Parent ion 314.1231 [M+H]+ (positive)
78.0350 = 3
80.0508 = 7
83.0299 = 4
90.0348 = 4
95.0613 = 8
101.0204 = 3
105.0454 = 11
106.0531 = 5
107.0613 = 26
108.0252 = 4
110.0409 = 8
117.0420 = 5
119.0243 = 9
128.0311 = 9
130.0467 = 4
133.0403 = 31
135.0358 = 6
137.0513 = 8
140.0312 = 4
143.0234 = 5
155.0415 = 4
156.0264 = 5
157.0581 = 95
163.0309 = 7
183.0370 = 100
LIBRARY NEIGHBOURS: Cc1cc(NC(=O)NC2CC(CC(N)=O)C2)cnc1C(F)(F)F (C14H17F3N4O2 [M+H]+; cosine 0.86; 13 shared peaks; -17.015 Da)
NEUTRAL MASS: 313.1150
CANDIDATE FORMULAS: C10H24ClN5S2 (-1.1 ppm), C13H14F3N5O (+2.5 ppm), C14H23Cl2F2N (-5.6 ppm); 36 CHNOPSFCl formulas within 10 ppm
FORMULA: C13H14F3N5O
FRAGMENTS: 183.0370 C8H5F2N2O+, 137.0513 C7H6FN2+, 133.0403 C7H5N2O+, 128.0311 C6H4F2N+, 119.0243 C6H3N2O+
SMILES: Cc1cc(NC(=O)NCCc2cn[nH]c2)cnc1C(F)(F)F
INSTRUMENT: Bruker timsTOF Pro 2
COLLISION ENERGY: 60 eV
CCS: 167.1
